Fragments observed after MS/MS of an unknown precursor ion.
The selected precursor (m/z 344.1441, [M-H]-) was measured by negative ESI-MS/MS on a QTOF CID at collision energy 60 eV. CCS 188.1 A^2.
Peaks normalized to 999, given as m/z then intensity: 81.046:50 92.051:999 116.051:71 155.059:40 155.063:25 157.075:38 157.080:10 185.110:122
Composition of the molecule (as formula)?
C18H23N3O2S
SMILES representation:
CCCc1c(C(=O)NCC2(O)CCSC2)cnn1-c1ccccc1
Q: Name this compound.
N-[(3-hydroxythiolan-3-yl)methyl]-1-phenyl-5-propyl-1H-pyrazole-4-carboxamide
